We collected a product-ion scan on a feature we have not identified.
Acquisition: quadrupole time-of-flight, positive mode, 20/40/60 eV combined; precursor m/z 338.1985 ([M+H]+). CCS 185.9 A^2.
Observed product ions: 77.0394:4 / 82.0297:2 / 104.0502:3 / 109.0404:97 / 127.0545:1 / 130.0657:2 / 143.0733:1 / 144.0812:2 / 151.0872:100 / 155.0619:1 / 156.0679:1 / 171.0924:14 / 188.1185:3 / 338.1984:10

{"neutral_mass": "337.1903", "precursor_ion": "C19H24N5O+", "fragments": "188.1185 C11H14N3+, 171.0924 C11H11N2+, 151.0872 C8H11N2O+, 109.0404 C5H5N2O+, 77.0394 C6H5+", "diagnostic_ions": "77.0394 = phenyl", "formula": "C19H23N5O", "rdbe": "11", "groups": "amide, benzene ring, pyrazole", "smiles": "Cc1c(C(=O)NCCc2cnn(-c3ccccc3)c2)cnn1C(C)C"}
